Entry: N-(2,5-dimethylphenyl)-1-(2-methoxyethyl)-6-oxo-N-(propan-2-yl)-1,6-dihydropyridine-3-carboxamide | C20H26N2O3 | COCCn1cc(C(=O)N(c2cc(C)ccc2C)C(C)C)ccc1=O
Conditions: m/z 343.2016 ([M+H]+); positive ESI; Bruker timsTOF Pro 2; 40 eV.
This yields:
120.045 6%; 121.052 8%; 122.024 11%; 122.061 6%; 148.039 4%; 148.113 2%;
150.055 10%; 180.066 17%; 183.104 3%; 198.092 4%; 225.103 4%; 226.086 5%;
243.113 4%; 251.118 3%; 269.129 100%; 311.175 12%
Collision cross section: 183.7
